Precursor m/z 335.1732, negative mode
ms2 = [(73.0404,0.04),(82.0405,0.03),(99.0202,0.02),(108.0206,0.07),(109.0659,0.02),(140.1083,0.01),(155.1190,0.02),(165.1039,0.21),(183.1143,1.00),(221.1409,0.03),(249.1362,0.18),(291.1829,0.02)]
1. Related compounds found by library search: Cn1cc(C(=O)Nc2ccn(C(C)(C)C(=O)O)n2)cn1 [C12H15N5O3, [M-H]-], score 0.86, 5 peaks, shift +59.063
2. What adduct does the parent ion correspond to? [M-H]-
3. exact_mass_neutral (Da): 336.1798
4. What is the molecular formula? C16H24N4O4
5. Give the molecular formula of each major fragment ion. 249.1362 C12H17N4O2-; 183.1143 C9H15N2O2-; 165.1039 C9H13N2O-; 108.0206 C4H2N3O-; 73.0404 C2H5N2O-
6. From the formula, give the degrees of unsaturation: 7
7. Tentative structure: CC(C)(C(=O)O)n1ccc(NC(=O)CN2CCCCCCC2=O)n1
8. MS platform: Bruker timsTOF Pro 2
9. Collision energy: 40 eV
10. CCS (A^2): 178.4
